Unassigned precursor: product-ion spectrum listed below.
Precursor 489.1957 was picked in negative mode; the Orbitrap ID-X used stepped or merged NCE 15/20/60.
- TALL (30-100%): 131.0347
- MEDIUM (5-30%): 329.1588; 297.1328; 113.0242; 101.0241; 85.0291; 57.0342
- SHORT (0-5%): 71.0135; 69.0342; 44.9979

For [M+HCOO]- the neutral molecule weighs 489.1957 - 44.9982 = 444.1975.
The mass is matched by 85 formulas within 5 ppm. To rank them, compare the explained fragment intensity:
C25H32O5S +1.0 ppm, 100%
C17H28N6O8 +1.4 ppm, 100%
C18H24N10O4 -1.6 ppm, 100%
C21H32O10 -4.6 ppm, 100%
Coverage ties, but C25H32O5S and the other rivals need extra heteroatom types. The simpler C21H32O10 is right (-4.6 ppm; RDBE 6).
The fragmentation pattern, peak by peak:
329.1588 C16H25O7-, loss of C6H8O5
297.1328 C15H21O6-, loss of C7H12O6
131.0347 C5H7O4-, loss of C17H26O8
113.0242 C5H5O3-, loss of C17H28O9
101.0241 C4H5O3-, loss of C18H28O9
85.0291 C4H5O2-, loss of C18H28O10
69.0342 C4H5O-, loss of C18H28O11
57.0342 C3H5O-, loss of C19H28O11
These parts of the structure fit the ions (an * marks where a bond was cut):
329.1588 *OC1CC2(C)C(O)CCC(O)(CO)C2C(O)C1C(=C)C(=O)OC
131.0347 *OC(=O)C(=C)C(O)CO
113.0242 *C(=O)C(=C)C(O)CO
101.0241 *OC(=O)C(=C)C(*)O
Which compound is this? challenge-189, C21H32O10, SMILES C=C(C(=O)OC1CC2(C)C(O)CCC(O)(CO)C2C(O)C1C(=C)C(=O)OC)C(O)CO.
Compound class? Lipids and lipid-like molecules > Prenol lipids > Sesquiterpenoids
